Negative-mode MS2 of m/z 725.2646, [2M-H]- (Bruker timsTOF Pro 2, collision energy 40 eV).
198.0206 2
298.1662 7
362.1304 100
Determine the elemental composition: C16H21N5O3S
Ion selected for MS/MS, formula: C32H41N10O6S2-
Output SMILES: CNC(=O)c1ccc(S(=O)(=O)N2CCN(C)C(c3ncc[nH]3)C2)cc1
